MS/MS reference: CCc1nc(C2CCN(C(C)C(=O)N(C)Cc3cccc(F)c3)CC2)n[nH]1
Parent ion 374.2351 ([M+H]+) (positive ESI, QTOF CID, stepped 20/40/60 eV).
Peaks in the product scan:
Strong: m/z 207.161, 374.236 [C20H29FN5O+]
Medium: m/z 110.097 [C7H12N+], 150.104, 164.119
Weak: m/z 84.081 [C5H10N+], 136.088
